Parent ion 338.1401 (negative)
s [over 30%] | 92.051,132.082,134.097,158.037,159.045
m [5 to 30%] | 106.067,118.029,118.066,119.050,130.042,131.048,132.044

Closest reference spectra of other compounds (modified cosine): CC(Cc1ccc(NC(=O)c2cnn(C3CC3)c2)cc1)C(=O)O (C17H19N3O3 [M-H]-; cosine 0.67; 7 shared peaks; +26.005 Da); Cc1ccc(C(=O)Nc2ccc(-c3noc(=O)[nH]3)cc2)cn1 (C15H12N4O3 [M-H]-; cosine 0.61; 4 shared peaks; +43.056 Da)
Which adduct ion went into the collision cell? [M-H]-
Formula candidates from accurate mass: C20H21NO4 (+0.9 ppm), C17H22FNO5 (-2.4 ppm), C8H21F4N7OS (+2.8 ppm), C11H26N5O3PS (-6.0 ppm), C11H20F3N7S (+6.1 ppm); 47 CHNOPSFCl formulas within 10 ppm
Candidate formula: C20H21NO4
Peak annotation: 159.045 C10H7O2-, 158.037 C10H6O2-, 134.097 C9H12N-, 132.082 C9H10N-, 130.042 C9H6O-, 118.066 C8H8N-, 106.067 C7H8N-, 92.051 C6H6N-
Functional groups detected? carboxylic acid; amide; benzene ring
Any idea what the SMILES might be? CC(Cc1ccc(NC(=O)Cc2ccc3c(c2)CCO3)cc1)C(=O)O
Instrument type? Bruker timsTOF Pro 2
Collision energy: 60 eV
Collision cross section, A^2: 176.6
